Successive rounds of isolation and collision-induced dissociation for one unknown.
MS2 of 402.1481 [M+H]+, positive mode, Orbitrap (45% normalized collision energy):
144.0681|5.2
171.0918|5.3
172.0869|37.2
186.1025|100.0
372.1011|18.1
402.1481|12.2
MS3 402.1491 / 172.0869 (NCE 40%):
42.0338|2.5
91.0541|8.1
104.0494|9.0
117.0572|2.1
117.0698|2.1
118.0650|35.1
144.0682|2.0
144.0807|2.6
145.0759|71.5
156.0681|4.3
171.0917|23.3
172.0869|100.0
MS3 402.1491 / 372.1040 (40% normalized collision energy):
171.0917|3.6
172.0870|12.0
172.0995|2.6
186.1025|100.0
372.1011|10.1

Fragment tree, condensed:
C20H24N3O4S+, minus C10H14O4S gives C10H10N3+
C20H24N3O4S+, minus C2H6 gives C18H18N3O4S+
Q: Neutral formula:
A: C20H23N3O4S
Q: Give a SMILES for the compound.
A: COc1cc(S(=O)(=O)NC(C)c2ccc(-n3ccnc3)cc2)c(OC)cc1C
